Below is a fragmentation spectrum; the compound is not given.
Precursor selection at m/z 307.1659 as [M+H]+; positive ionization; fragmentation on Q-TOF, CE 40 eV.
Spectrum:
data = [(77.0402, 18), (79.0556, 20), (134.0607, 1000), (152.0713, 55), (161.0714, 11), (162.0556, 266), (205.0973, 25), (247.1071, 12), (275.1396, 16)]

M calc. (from [M+H]+): 307.1659 - 1.0073 = 306.1586 Da
Note: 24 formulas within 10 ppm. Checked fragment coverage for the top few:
C16H22N2O4 +2.2 ppm, 100%
C17H18N6 -2.2 ppm, 74%
C14H19FN6O -5.9 ppm, 99%
C16H23ClN4 -8.2 ppm, 74%
Tie-break: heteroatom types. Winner C16H22N2O4 (+2.2 ppm, RDBE 7); runner-up C14H19FN6O needs more element kinds.
Peak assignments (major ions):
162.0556 C9H8NO2+, loss of C7H15NO2
152.0713 C8H10NO2+, loss of C8H13NO2
134.0607 C8H8NO+, loss of C8H15NO3
Pretty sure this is 3-(2-methoxyethyl)-4-{2H,3H,4H-pyrano[2,3-c]pyridine-6-carbonyl}morpholine, C16H22N2O4, SMILES COCCC1COCCN1C(=O)c1cc2c(cn1)OCCC2.
